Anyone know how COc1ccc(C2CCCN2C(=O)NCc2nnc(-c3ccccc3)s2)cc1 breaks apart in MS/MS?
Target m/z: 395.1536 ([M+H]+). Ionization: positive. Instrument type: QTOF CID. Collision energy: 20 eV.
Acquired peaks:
#m/z (Th)	I	Annotation
70.066	4	C4H8N+
135.045	6
161.097	13	C11H13O+
175.033	12	C9H7N2S+
178.123	38	C11H16NO+
192.060	100	C9H10N3S+
194.056	5
204.102	47	C12H14NO2+
218.039	21	C10H8N3OS+
395.154	13	C21H23N4O2S+
Collision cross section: 198.1
